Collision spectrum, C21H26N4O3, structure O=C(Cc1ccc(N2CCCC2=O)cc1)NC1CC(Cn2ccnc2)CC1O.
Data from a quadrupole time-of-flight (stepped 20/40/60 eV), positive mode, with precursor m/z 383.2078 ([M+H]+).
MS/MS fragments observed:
[69.045, 7] [79.054, 5] [81.057, 3] [96.081, 34] [97.065, 3] [106.065, 6] [114.092, 4] [131.086, 3] [174.092, 56] [202.087, 12] [219.113, 2] [315.170, 5] [383.209, 100]
